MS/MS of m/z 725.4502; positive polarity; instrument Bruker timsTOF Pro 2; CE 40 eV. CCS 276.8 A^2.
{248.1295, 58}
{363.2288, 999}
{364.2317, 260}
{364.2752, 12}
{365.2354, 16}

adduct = [2M+H]+
formula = C20H30N2O4
precursor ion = C40H61N4O8+
groups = amide; alcohol; tertiary amine; benzene ring; morpholine
smiles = CC1CN(Cc2ccc(C(=O)N3CC(C)OC(CO)C3)cc2)CC(C)O1
